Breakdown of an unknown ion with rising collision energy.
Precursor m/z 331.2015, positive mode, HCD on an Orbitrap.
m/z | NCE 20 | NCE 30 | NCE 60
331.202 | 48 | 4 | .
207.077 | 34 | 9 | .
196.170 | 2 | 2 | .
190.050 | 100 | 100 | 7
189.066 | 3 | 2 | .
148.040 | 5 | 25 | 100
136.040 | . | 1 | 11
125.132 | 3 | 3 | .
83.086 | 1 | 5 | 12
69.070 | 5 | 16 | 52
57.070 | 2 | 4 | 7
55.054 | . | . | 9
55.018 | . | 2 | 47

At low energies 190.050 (C10H8NO3+) dominates the spectrum; 148.040 (C8H6NO2+) does so at high energies.
ADDUCT: [M+H]+
FRAGMENTS: 207.077 C10H11N2O3+, 190.050 C10H8NO3+, 148.040 C8H6NO2+, 136.040 C7H6NO2+, 83.086 C6H11+, 69.070 C5H9+, 55.018 C3H3O+
FORMULA: C19H26N2O3
CLASS: Organoheterocyclic compounds > Benzoxazoles > Benzoxazolones
SMILES: CC1CC(NC(=O)CCn2c(=O)oc3ccccc32)CC(C)(C)C1
NAME: 3-(2-oxo-1,3-benzoxazol-3(2H)-yl)-N-(3,3,5-trimethylcyclohexyl)propanamide
